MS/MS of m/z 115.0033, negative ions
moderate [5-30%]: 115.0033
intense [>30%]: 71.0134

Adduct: [M-H]-
What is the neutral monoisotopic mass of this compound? 116.0110
Candidate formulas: C4H4O4 (-3.3 ppm)
Formula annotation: C4H4O4
Which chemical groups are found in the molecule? carboxylic acid
What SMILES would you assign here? O=C(O)C=CC(=O)O
Instrument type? Orbitrap ID-X
Energy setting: stepped or merged NCE 15/20/60
